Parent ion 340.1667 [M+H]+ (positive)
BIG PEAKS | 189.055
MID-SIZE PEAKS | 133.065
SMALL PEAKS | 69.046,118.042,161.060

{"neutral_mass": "339.1583", "formula": "C19H21N3O3", "precursor_ion": "C19H22N3O3+", "fragments": "189.055 C11H9O3+; 133.065 C9H9O+; 69.046 C3H5N2+", "smiles": "COc1ccc2oc(C(=O)NC3CCCC3n3ccnc3)c(C)c2c1", "name": "rac-N-[(1R,2S)-2-(1H-imidazol-1-yl)cyclopentyl]-5-methoxy-3-methyl-1-benzofuran-2-carboxamide", "instrument": "Bruker timsTOF Pro 2", "collision_energy": "40 eV", "ccs": "187.4"}
